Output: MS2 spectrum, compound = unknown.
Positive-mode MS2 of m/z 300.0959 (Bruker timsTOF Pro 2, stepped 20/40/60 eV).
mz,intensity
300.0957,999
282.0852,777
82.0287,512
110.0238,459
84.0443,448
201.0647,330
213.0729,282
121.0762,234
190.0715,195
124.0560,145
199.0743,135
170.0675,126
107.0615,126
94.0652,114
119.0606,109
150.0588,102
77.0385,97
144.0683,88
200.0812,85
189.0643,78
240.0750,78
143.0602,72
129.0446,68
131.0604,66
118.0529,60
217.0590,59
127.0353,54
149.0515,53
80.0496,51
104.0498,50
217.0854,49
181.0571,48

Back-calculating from [M+H]+, 300.0959 - 1.0073 yields a neutral mass of 299.0886 Da.
Formula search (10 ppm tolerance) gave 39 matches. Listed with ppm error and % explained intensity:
C14H16F2NO2P -0.2 ppm, 76%
C13H12F3N3O2 +1.5 ppm, 91%
C10H13F4N3O3 -2.3 ppm, 82%
C11H9N9O2 +2.4 ppm, 84%
Fragment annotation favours C13H12F3N3O2, with a +1.5 ppm error and RDBE of 8.
Can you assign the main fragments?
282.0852 C13H11F3N3O+, loss of water (H2O)
201.0647 C11H9N2O2+, loss of C2H4F3N
110.0238 C5H4NO2+, loss of C8H9F3N2
84.0443 C4H6NO+, loss of C9H7F3N2O
82.0287 C4H4NO+, loss of C9H9F3N2O
Fragment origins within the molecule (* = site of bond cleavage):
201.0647 *c1ccccc1NC(=O)c1cc(C)no1
110.0238 *C(=O)c1cc(C)no1
84.0443 *c1cc(C)no1
82.0287 *c1cc(C)no1
Correct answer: Cc1cc(C(=O)Nc2ccccc2NCC(F)(F)F)on1 with formula C13H12F3N3O2
